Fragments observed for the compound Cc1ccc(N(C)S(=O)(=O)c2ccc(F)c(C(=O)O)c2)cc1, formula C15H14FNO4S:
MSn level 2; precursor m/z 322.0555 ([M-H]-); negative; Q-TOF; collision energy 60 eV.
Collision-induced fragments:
BEGIN PEAKS
* 194.094,5
* 157.984,26 C6H3FO2S-
* 120.081,100 C8H10N-
* 94.024,7 C6H3F-
END PEAKS
